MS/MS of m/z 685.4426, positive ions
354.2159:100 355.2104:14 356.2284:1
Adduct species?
[2M+Na]+
Monoisotopic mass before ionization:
331.2260
Give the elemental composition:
C19H29N3O2
Assign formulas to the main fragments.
354.2159 C19H29N3NaO2+
Instrument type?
Bruker timsTOF Pro 2
Which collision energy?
20 eV
Collision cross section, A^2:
280.0
